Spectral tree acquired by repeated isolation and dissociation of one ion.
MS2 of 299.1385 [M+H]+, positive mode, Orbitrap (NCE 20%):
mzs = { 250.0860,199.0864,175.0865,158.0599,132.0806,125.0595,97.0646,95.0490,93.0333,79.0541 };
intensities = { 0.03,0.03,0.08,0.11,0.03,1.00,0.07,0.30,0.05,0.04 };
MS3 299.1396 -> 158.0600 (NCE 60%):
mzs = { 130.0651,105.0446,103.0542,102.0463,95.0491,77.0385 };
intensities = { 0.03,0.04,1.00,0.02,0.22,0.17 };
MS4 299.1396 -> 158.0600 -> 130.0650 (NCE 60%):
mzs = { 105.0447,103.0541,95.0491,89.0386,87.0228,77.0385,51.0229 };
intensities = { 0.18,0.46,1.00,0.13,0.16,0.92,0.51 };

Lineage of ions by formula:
C17H19N2O3+ -(C7H11NO2)-> C10H8NO+ -(CO)-> C9H8N+
FORMULA	C17H18N2O3
SMILES	COCC(NC(=O)c1cc2cccc(C)c2[nH]1)c1ccco1
